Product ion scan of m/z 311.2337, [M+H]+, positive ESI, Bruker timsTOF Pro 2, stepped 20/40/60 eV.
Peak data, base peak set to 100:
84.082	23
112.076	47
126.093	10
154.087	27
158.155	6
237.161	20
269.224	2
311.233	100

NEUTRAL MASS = 310.2256
PRECURSOR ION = C17H31N2O3+
FRAGMENTS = 154.087 C8H12NO2+, 112.076 C6H10NO+, 84.082 C5H10N+
DIAGNOSTIC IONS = 84.082 = tetrahydropyridinium (piperidine type)
FORMULA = C17H30N2O3
RDBE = 4
GROUPS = amide; piperidine
SMILES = CC(=O)N1CCCC(C(=O)N2CCC(OCC(C)C)CC2)C1
NAME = 1-{3-[4-(2-methylpropoxy)piperidine-1-carbonyl]piperidin-1-yl}ethan-1-one
